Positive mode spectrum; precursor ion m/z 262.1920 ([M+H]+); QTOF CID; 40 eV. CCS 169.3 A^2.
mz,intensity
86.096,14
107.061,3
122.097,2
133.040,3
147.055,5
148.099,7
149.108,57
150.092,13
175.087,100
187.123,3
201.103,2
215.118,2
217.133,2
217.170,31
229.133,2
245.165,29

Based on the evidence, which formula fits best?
C15H23N3O
What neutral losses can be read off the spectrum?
CH3NO (formamide (or NH3 + CO)) to 217.170
Tentative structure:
CCCC(C)(N)C(=O)Nc1cnc2c(c1)CCCC2
Assigned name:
2-amino-2-methyl-N-(5,6,7,8-tetrahydroquinolin-3-yl)pentanamide
